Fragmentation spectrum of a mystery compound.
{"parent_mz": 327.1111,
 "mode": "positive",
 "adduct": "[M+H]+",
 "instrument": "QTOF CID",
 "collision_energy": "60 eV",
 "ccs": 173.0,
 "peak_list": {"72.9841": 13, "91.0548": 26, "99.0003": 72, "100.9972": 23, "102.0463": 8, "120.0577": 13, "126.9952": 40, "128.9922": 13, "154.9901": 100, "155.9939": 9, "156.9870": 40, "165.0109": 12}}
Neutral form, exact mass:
326.1033
Elemental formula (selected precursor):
C15H20ClN2O4+
For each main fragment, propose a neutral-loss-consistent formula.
154.9901 C7H4ClO2+, 126.9952 C6H4ClO+, 99.0003 C5H4Cl+
What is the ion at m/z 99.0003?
C5H4Cl+
The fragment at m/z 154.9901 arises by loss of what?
C8H16N2O2
Which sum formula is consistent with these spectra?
C15H19ClN2O4
RDBE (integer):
7
Substructure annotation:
amide; alcohol; benzene ring; piperidine; aryl chloride
Any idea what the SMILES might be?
CCOc1cc(Cl)ccc1C(=O)N1CCCC(O)(C(N)=O)C1
